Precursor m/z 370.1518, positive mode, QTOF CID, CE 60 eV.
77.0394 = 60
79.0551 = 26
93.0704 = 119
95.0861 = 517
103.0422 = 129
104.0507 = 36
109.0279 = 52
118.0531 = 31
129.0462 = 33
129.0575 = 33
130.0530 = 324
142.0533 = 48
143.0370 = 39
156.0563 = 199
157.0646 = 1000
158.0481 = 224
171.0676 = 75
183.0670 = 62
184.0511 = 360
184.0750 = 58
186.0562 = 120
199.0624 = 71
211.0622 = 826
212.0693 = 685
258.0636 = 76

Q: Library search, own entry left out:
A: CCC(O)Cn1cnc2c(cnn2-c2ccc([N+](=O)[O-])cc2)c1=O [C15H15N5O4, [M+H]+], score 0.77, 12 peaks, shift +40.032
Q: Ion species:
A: [M+H]+
Q: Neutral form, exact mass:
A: 369.1437
Q: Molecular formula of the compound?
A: C18H19N5O4
Q: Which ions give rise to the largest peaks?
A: 211.0622 C11H7N4O+; 95.0861 C7H11+; 93.0704 C7H9+
Q: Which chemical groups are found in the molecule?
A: alcohol; nitro; benzene ring; pyrazole; pyrimidine
Q: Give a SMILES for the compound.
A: O=c1c2cnn(-c3ccccc3[N+](=O)[O-])c2ncn1CC1(O)CCCCC1
